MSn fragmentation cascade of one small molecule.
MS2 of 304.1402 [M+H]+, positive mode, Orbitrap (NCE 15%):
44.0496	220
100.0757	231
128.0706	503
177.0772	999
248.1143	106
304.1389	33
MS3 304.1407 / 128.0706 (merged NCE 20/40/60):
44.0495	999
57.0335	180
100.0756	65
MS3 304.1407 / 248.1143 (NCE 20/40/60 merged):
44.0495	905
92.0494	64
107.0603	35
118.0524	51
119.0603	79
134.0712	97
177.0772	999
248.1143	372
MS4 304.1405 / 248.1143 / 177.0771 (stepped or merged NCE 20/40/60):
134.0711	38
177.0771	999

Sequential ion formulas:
C14H18N5O3+, minus C8H8N4O gives C6H10NO2+
C14H18N5O3+, minus C3H4O gives C11H14N5O2+, minus C3H5NO gives C8H9N4O+
Question: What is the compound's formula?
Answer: C14H17N5O3
Question: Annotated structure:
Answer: CCC(=O)NC(C)C(=O)Nc1cccc(-c2n[nH]c(=O)[nH]2)c1
Question: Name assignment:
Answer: N-[3-(5-oxo-4,5-dihydro-1H-1,2,4-triazol-3-yl)phenyl]-2-propanamidopropanamide
